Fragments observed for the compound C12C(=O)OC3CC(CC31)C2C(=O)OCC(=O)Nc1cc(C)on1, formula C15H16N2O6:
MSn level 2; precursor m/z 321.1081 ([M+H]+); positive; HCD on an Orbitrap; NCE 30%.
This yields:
321.1081 40
195.0651 4
183.0652 100
165.0546 7
157.0606 51
139.0501 8
99.0551 20
93.0697 64
91.0541 4
